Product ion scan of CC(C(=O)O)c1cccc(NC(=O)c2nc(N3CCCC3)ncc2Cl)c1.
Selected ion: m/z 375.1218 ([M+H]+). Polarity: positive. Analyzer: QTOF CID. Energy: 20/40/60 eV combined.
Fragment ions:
[85.980, 55]; [103.055, 29] C8H7+; [112.991, 122] C4H2ClN2+; [120.081, 70] C8H10N+; [128.002, 92] C4H3ClN3+; [140.002, 542] C5H3ClN3+; [147.080, 23]; [153.022, 53] C7H6ClN2+; [180.033, 56] C8H7ClN3+; [182.049, 999] C8H9ClN3+; [228.054, 29]; [311.107, 60] C17H16ClN4+; [329.117, 553] C17H18ClN4O+; [357.112, 174] C18H18ClN4O2+; [375.123, 836] C18H20ClN4O3+
CCS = 179.8
